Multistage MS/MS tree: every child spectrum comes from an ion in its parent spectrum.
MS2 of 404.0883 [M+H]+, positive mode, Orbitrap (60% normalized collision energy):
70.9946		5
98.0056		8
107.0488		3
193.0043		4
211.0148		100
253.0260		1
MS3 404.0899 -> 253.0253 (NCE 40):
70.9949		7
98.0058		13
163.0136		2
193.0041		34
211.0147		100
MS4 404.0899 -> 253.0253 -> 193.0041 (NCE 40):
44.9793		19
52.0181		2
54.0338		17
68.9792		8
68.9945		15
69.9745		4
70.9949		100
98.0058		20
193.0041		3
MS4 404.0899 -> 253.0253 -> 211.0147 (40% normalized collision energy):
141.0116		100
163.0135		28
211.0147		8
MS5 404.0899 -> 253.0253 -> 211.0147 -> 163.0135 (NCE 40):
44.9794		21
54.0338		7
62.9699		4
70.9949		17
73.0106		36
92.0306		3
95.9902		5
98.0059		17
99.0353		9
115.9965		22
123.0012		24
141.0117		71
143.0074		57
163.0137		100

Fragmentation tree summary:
C16H17F3N3O4S+ -(C8H9NO2)-> C8H8F3N2O2S+ -(C2H4O2)-> C6H4F3N2S+
C16H17F3N3O4S+ -(C8H9NO2)-> C8H8F3N2O2S+ -(C2H2O)-> C6H6F3N2OS+
Provide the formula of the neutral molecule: C16H16F3N3O4S
2D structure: COC(=O)C(NC(=O)COc1ccccc1)(Nc1nc(C)cs1)C(F)(F)F
